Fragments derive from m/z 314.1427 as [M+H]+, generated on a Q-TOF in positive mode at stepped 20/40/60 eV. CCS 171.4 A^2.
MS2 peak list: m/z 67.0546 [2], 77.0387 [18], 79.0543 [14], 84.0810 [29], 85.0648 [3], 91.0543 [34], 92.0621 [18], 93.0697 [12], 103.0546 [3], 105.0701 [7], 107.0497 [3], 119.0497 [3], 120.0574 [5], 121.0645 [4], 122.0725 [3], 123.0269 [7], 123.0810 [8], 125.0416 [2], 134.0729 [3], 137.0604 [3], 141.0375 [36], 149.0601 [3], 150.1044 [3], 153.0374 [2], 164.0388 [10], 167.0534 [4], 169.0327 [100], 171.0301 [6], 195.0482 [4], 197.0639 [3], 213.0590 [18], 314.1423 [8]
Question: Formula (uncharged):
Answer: C15H23NO4S
Question: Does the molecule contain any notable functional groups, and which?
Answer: sulfonamide; benzene ring
Question: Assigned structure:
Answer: CCOc1cc(C)c(C)cc1S(=O)(=O)NCC1CCCO1
